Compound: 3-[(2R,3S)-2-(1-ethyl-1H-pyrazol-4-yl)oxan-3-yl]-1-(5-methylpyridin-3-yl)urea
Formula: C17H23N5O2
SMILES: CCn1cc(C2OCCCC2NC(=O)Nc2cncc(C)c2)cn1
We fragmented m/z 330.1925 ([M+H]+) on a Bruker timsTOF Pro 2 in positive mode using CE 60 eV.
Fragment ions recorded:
80.0499 <13>
81.0451 <22>
82.0657 <8>
83.0496 <5>
92.0501 <11>
95.0611 <6>
107.0610 <8>
109.0769 <55>
119.0249 <8>
123.0925 <8>
135.0562 <100>
151.0870 <5>
